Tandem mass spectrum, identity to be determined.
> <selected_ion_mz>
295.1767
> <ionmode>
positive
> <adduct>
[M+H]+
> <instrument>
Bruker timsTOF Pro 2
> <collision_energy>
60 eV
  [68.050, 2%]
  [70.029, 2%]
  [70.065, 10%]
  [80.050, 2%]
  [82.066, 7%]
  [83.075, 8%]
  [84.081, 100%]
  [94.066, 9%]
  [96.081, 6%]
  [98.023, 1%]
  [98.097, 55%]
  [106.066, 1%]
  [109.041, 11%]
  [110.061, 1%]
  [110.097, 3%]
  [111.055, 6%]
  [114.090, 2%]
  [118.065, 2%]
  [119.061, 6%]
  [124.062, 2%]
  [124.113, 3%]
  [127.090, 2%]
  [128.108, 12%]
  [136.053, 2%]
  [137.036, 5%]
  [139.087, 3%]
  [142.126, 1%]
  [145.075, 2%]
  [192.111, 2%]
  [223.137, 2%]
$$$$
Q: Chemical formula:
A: C14H22N4O3
Q: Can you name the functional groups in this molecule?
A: amide; alcohol; methoxy; tertiary amine; pyrrolidine; pyrimidine
Q: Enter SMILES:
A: N(CC1CCCN1CCCO)C(=O)c1cc(OC)ncn1
